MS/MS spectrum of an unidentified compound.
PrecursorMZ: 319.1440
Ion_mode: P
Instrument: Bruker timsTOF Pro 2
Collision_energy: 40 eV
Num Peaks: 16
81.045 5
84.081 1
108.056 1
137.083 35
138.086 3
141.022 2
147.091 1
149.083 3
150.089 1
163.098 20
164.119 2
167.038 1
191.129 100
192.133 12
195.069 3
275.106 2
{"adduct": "[M+H]+", "formula": "C15H19ClN6", "smiles": "CNc1cc(N2CCCC2CNc2ccc(Cl)cn2)ncn1"}
